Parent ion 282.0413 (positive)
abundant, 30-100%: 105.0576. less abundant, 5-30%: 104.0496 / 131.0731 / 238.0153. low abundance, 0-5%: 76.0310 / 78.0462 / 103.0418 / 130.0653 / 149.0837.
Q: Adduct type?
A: [M+H]+
Q: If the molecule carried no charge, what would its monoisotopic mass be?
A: 281.0333
Q: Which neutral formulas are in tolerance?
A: C10H10F3NO3S (+2.4 ppm), C6H9F2N7S2 (+4.0 ppm), C14H8N3O2P (-4.9 ppm), C10H8ClN5O3 (+8.7 ppm); 41 CHNOPSFCl formulas within 10 ppm
Q: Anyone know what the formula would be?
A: C10H10F3NO3S
Q: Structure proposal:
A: C1(O)CN(c2ccc(S(=O)(=O)C(F)(F)F)cc2)C1
Q: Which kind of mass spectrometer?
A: Bruker timsTOF Pro 2
Q: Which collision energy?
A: 40 eV
Q: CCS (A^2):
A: 162.1
